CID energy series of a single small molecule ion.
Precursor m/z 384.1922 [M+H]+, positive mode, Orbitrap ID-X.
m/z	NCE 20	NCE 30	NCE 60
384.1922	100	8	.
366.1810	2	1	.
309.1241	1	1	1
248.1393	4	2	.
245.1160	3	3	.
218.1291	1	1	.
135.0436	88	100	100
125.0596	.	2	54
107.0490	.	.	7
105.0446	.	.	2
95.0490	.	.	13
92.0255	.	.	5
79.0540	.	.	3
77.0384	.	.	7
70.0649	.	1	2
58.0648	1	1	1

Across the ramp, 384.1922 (C21H26N3O4+) is the base peak at the low end and 135.0436 (C8H7O2+) at the high end.
FRAGMENTS	135.0436 C8H7O2+; 95.0490 C6H7O+
FORMULA	C21H25N3O4
NAME	Methyl 3-)(3-methoxybenzoyl)amino(-4-(4-methylpiperazin-1-yl)benzoate
SMILES	COC(=O)c1ccc(N2CCN(C)CC2)c(NC(=O)c2cccc(OC)c2)c1
